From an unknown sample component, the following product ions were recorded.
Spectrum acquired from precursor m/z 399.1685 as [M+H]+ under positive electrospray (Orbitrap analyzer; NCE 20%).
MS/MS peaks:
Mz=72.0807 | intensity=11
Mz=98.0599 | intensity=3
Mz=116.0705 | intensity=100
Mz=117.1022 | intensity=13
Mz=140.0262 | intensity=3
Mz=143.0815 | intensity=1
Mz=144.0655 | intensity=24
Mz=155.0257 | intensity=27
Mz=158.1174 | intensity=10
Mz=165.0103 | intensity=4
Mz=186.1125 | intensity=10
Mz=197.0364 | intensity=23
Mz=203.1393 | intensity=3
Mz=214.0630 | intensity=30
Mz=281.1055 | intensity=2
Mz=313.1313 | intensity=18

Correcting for [M+H]+, the parent compound comes out at 399.1685 - 1.0073 = 398.1612 Da.
Taking C19H27ClN2O5 from the 60 candidates at 5 ppm (+0.9 ppm error, RDBE 7).
Which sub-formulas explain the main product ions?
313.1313 C15H22ClN2O3+, loss of C4H6O2
214.0630 C10H13ClNO2+, loss of C9H15NO3
197.0364 C10H10ClO2+, loss of C9H18N2O3
155.0257 C8H8ClO+, loss of C11H20N2O4
144.0655 C6H10NO3+, loss of C13H18ClNO2
117.1022 C5H13N2O+, loss of C14H15ClO4
116.0705 C5H10NO2+, loss of C14H18ClNO3
Best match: (S,S)-Valifenalate (C19H27ClN2O5), SMILES COC(=O)CC(NC(=O)C(NC(=O)OC(C)C)C(C)C)c1ccc(Cl)cc1
